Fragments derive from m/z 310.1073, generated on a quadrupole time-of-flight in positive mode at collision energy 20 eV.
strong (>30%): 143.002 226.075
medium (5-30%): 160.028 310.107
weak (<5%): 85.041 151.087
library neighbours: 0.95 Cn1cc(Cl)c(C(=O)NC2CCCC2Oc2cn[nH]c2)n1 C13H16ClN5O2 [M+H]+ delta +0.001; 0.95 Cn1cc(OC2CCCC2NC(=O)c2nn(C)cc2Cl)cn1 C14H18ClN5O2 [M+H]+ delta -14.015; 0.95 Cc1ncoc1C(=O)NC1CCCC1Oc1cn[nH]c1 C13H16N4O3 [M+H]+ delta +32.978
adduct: [M+H]+
formula: C13H16ClN5O2
smiles: Cn1ncc(Cl)c1C(=O)NC1CCCC1Oc1cn[nH]c1
